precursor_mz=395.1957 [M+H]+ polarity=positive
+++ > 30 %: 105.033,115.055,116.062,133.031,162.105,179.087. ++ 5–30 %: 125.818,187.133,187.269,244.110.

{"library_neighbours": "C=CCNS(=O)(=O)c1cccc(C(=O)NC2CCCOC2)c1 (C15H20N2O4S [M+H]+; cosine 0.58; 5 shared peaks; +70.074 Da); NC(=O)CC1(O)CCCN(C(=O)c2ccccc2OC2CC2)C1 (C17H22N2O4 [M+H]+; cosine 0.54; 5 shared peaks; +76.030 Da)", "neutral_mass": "394.1893", "formula": "C23H26N2O4", "diagnostic_ions": "105.033 = benzoyl", "groups": "amide, methoxy, benzene ring", "smiles": "COc1cc2c(cc1OC)CCN(C(=O)c1cccc(C(=O)NC3CC3)c1)CC2", "instrument": "Bruker timsTOF Pro 2", "collision_energy": "60 eV", "ccs": "247.9"}
